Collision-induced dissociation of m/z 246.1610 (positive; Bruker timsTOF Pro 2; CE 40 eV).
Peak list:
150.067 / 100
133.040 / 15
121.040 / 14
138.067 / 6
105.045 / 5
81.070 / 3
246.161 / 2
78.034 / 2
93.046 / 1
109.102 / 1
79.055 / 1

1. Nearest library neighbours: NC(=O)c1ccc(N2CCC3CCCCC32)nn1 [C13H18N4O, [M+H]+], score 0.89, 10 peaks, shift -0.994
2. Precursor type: [M+H]+
3. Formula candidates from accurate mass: C11H20FN3O2 (-0.9 ppm), C12H24NO2P (-3.0 ppm), C14H19N3O (+3.7 ppm), C13H24ClNO (-3.7 ppm), C9H19F4N3 (+9.0 ppm)
4. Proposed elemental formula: C14H19N3O
5. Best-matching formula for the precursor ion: C14H20N3O+
6. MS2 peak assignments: 150.067 C7H8N3O+; 138.067 C6H8N3O+; 133.040 C7H5N2O+; 121.040 C6H5N2O+; 105.045 C6H5N2+
7. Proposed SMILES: NC(=O)c1ccnc(N2CCC3CCCCC32)c1
8. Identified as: 2-(octahydro-1H-indol-1-yl)pyridine-4-carboxamide
